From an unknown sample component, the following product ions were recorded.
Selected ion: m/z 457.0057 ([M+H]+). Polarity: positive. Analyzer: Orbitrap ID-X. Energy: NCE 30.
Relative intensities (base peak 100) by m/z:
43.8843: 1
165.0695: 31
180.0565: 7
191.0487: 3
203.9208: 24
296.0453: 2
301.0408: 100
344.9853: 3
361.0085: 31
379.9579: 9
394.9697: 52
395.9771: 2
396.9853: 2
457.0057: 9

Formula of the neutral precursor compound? C17H15BrClFN4O3. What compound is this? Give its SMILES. Cn1cnc2c(F)c(Nc3ccc(Br)cc3Cl)c(C(=O)NOCCO)cc21. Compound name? Selumetinib.
